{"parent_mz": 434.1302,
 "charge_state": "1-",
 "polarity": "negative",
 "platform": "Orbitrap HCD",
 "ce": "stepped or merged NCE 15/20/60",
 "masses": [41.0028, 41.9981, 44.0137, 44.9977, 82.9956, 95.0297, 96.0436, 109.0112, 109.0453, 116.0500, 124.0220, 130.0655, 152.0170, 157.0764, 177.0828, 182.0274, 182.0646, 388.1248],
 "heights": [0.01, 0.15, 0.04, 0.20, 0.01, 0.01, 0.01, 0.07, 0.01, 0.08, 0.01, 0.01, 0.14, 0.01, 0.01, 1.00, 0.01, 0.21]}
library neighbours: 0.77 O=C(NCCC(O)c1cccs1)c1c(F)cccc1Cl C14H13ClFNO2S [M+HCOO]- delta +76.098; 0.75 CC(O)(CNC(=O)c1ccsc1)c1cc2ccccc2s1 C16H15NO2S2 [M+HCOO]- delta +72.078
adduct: [M+HCOO]-
neutral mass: 389.1322
formula: C18H20FN5O2S
smiles: n1nc(NC(=O)NC(CCO)c2cccs2)c(C)n1Cc1ccccc1F
